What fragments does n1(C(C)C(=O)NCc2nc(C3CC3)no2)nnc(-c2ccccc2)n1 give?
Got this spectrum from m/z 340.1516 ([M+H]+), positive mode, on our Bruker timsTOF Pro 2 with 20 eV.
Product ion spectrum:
Peak,Mass,norm. int.,annotation
1,145.0766,100,
2,284.1511,90,
3,174.1031,73,
4,312.1461,68,
5,162.1033,39,
6,104.0498,33,
7,202.0982,31,
8,123.0560,29,C6H7N2O+
Ion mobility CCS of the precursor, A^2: 181.8
